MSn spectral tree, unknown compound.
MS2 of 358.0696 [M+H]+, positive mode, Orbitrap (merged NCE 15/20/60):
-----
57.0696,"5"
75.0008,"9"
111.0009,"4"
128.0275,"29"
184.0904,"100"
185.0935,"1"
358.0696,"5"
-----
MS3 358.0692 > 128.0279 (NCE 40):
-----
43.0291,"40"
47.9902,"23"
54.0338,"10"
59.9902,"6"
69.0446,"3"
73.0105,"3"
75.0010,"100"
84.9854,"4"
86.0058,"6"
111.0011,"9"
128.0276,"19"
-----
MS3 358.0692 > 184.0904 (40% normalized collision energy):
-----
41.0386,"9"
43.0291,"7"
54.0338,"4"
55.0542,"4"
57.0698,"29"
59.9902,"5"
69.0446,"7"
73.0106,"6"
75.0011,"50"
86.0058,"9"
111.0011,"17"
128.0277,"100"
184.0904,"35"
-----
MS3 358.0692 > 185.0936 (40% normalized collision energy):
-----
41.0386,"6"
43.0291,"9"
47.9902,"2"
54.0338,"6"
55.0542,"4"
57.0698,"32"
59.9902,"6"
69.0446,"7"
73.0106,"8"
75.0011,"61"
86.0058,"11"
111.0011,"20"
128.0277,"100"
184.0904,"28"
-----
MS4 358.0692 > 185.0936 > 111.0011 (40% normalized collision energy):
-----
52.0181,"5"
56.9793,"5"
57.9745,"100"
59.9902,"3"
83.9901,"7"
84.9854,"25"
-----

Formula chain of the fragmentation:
C13H21BrN5S+ -(C9H15BrN2)-> C4H6N3S+
C13H21BrN5S+ -(C5H7BrN2)-> C8H14N3S+
Question: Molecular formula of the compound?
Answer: C13H20BrN5S
Question: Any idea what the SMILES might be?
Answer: CCCCNc1nnc(CCn2nc(C)c(Br)c2C)s1
